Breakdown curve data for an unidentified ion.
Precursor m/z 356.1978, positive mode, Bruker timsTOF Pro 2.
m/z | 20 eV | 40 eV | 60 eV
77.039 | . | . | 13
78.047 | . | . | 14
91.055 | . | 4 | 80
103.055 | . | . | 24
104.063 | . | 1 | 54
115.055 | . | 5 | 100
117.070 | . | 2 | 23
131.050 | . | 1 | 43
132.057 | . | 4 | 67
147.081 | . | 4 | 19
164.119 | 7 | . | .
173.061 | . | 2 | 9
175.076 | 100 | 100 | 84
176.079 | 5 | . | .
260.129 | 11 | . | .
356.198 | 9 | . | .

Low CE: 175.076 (C11H11O2+) most intense. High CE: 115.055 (C9H7+) most intense.
1. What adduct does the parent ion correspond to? [M+H]+
2. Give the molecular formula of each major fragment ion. 260.129 C15H18NO3+, 175.076 C11H11O2+, 147.081 C10H11O+, 132.057 C7H6N3+, 131.050 C9H7O+, 117.070 C9H9+, 115.055 C9H7+, 104.063 C8H8+
3. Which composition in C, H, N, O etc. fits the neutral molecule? C20H25N3O3
4. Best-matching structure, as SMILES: COc1ccc(C(=O)NC2CCOC2c2cn(C)nc2C)cc1C1CC1
